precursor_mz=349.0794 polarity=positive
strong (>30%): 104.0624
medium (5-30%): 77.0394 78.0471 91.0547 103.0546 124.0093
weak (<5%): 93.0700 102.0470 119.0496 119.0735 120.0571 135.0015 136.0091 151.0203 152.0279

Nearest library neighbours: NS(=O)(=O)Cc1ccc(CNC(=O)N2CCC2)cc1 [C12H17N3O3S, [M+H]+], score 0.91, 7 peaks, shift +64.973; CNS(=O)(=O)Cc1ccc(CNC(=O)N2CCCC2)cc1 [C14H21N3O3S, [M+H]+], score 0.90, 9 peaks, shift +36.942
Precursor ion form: [M+H]+
Identify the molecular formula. C15H16N4O2S2
Neutral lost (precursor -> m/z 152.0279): C9H11NO2S
Do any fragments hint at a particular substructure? 91.0547 = benzyl/tropylium; 77.0394 = phenyl
Putative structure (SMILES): CNS(=O)(=O)Cc1ccc(CNc2ncnc3ccsc23)cc1
Annotated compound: N-methyl-1-{4-[({thieno[3,2-d]pyrimidin-4-yl}amino)methyl]phenyl}methanesulfonamide
Instrument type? Bruker timsTOF Pro 2
Energy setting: 60 eV
Collision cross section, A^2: 176.8
